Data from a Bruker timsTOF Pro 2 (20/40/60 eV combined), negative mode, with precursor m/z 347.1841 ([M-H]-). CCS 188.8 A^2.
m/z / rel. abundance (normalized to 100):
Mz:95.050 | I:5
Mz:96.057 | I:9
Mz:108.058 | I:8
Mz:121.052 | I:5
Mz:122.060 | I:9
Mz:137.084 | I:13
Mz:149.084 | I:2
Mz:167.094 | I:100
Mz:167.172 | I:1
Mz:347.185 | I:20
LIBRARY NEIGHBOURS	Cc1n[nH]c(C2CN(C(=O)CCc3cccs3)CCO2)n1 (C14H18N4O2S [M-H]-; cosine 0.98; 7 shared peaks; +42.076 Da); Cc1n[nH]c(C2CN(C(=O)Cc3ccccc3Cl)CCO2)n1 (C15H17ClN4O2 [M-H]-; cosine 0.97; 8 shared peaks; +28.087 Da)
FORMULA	C16H24N6O3
SMILES	Cc1n[nH]c(C2CN(C(=O)CCCc3nc(C(C)C)no3)CCO2)n1
